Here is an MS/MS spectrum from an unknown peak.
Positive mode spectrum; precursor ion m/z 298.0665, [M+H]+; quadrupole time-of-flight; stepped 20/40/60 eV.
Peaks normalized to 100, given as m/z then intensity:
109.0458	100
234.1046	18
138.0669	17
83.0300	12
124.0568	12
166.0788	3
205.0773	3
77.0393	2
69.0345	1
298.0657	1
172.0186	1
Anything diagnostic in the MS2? 109.0458 = fluorobenzyl. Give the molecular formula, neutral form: C12H12FN3O3S. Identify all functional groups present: sulfonamide; benzene ring; aryl fluoride. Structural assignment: O=S(=O)(Cc1ccccc1F)Nc1noc(C2CC2)n1.
